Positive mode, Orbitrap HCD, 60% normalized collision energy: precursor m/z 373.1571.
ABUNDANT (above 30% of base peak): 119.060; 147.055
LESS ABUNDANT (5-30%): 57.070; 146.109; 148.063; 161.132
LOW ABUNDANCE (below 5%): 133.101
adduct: [M+H]+
candidate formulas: C18H26FO5P (-1.0 ppm), C20H24N2O3S (-2.5 ppm), C11H26FN6O3PS (-2.8 ppm), C16H27ClF2O5 (-4.5 ppm), C13H30ClN4O2PS (-4.7 ppm); 47 CHNOPSFCl formulas within 5 ppm
formula: C20H24N2O3S
groups: lactam, aniline nitrogen, sulfonamide, benzene ring
smiles: Cc1cc(C(C)(C)C)cc(C)c1S(=O)(=O)N1CC(=O)Nc2ccccc21
